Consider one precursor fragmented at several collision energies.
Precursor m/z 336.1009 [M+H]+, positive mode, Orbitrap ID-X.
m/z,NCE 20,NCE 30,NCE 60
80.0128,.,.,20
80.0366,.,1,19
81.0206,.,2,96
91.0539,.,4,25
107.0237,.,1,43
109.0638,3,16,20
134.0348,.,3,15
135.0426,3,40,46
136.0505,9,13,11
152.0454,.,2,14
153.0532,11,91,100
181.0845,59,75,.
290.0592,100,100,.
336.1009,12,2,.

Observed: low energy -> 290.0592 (C13H12N3O3S+) base peak; high energy -> 153.0532 (C6H7N3O2+) base peak.
- For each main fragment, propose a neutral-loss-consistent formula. 290.0592 C13H12N3O3S+; 181.0845 C8H11N3O2+; 153.0532 C6H7N3O2+; 152.0454 C6H6N3O2+; 136.0505 C6H6N3O+; 135.0426 C6H5N3O+; 134.0348 C6H4N3O+; 107.0237 C5H3N2O+
- Which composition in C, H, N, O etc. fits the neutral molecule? C15H17N3O4S
- Annotation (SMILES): CCOC(=O)c1cnn2c1N(S(=O)(=O)c1cccc(C)c1)CC2
